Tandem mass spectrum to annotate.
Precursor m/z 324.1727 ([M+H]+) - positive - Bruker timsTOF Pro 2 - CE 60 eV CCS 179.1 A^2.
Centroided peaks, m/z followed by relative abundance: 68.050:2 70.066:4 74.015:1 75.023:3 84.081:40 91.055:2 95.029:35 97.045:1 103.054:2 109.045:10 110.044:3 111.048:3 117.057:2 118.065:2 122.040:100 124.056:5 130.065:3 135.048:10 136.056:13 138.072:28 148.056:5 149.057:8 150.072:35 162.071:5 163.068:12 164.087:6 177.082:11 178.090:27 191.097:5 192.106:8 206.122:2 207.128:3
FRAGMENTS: 178.090 C10H11FN2+; 163.068 C9H8FN2+; 150.072 C9H9FN+; 138.072 C8H9FN+; 136.056 C8H7FN+; 122.040 C7H5FN+; 95.029 C6H4F+; 84.081 C5H10N+
FORMULA: C16H22FN3O3
SMILES: CC(NC(=O)C(C)N1CCN(c2ccc(F)cc2)CC1)C(=O)O
NAME: (2R)-2-{2-[4-(4-fluorophenyl)piperazin-1-yl]propanamido}propanoic acid
